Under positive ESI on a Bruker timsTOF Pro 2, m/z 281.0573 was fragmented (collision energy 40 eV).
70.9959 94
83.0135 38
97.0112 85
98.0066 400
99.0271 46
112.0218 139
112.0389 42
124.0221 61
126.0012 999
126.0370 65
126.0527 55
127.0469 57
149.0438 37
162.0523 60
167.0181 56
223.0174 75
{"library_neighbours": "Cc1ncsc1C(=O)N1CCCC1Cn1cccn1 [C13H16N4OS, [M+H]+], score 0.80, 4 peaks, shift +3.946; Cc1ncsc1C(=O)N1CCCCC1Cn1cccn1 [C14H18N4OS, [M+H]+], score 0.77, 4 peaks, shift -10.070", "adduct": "[M+H-CH3OH]+", "candidate_formulas": "C11H15F3N2O3S (+2.2 ppm), C17H16N2S2 (+2.4 ppm), C12H8F4N6 (+5.1 ppm), C10H13N6O4P (+8.5 ppm), C10H21N2O3PS2 (+10.0 ppm); 68 CHNOPSFCl formulas within 10 ppm", "formula": "C11H15F3N2O3S", "name": "N-(2-methoxyethyl)-4-(methoxymethyl)-N-(2,2,2-trifluoroethyl)-1,3-thiazole-5-carboxamide", "smiles": "n1csc(C(=O)N(CCOC)CC(F)(F)F)c1COC"}
